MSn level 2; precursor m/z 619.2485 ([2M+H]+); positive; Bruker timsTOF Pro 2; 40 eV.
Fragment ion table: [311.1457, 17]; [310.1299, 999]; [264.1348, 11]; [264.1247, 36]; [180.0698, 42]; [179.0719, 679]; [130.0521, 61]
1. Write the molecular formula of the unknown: C15H19NO6
2. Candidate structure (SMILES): c1c(OC)c(OC)cc(C)c1C(=O)N1CCOC(C(=O)O)C1
